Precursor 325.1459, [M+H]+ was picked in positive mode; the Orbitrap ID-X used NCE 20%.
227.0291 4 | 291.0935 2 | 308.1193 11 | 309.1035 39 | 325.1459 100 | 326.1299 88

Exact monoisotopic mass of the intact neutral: 324.1386. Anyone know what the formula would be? C18H17FN4O. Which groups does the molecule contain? amide; secondary amine; benzene ring; pyrrolidine; imidazole; aryl fluoride. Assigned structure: NC(=O)c1cccc2[nH]c(-c3ccc(C4CCCN4)cc3F)nc12.
